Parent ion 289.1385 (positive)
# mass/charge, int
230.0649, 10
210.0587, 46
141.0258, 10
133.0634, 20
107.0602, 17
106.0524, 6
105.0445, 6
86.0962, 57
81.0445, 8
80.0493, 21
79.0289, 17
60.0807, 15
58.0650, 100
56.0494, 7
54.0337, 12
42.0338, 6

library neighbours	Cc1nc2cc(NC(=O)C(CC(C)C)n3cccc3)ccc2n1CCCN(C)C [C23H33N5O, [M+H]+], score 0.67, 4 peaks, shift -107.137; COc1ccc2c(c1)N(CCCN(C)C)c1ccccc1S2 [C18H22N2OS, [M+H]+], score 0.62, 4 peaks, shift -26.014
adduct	[M+H]+
candidate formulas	C13H18F6 (-0.2 ppm), C11H15F3N6 (+0.7 ppm), C8H22ClFN6S (+4.5 ppm); 15 CHNOPSFCl formulas within 5 ppm
formula	C11H15F3N6
smiles	CCN(C)CCNc1ccc2nnc(C(F)(F)F)n2n1
instrument	Orbitrap ID-X
collision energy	60% (normalized)
